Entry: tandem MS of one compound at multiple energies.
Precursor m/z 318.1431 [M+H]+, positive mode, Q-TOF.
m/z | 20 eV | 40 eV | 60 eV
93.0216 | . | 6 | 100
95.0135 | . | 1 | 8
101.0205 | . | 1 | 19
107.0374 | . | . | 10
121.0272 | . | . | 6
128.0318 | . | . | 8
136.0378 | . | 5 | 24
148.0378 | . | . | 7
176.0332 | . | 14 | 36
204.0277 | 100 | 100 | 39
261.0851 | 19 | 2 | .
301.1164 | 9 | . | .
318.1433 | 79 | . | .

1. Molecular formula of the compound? C14H18F3N3O2
2. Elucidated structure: CC1CN(C(=O)c2ccc(OCC(F)(F)F)nc2)CC(C)N1
